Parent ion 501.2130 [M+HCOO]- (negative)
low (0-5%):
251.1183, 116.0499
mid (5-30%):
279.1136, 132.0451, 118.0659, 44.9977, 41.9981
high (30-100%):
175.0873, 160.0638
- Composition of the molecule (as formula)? C27H28N4O3
- Any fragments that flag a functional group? 41.9981 = cyanate
- Report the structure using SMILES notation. Cc1ccc(CNC(=O)c2cccc(CNC(=O)Nc3ccc4c(c3)CCC(=O)N4C)c2)cc1
- Which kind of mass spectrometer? Orbitrap ID-X
- Energy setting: 60% (normalized)
